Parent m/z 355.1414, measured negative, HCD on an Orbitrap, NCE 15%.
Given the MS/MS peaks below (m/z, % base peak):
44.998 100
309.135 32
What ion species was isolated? [M+HCOO]-. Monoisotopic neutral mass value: 310.1430. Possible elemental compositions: C17H18N4O2 (+0.7 ppm), C13H23FO7 (+1.3 ppm), C14H27FO2S2 (-1.5 ppm), C12H19ClN8 (+3.5 ppm); 16 CHNOPSFCl formulas within 5 ppm. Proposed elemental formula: C17H18N4O2. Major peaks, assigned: 309.135 C17H17N4O2-. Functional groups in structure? amide; benzene ring; indole; pyrazole. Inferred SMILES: Cc1cc2cc(CNC(=O)c3cnn4c3OCCC4)ccc2[nH]1.
